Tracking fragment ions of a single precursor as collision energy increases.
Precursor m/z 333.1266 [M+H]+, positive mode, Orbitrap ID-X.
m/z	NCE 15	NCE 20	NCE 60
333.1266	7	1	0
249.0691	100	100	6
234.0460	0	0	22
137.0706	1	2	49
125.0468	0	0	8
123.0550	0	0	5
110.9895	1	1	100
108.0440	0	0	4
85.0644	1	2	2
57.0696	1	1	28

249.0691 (C12H13N2O2S+) dominates at low energy and 110.9895 (C5H3OS+) at high energy.
Major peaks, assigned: 249.0691 C12H13N2O2S+, 234.0460 C11H10N2O2S+, 137.0706 C7H9N2O+, 110.9895 C5H3OS+, 57.0696 C4H9+. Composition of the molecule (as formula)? C17H20N2O3S. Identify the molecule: N-[3-methoxy-4-(pentanoylamino)phenyl]thiophene-2-carboxamide. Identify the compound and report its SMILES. c1cc(NC(=O)c2cccs2)cc(OC)c1NC(=O)CCCC.
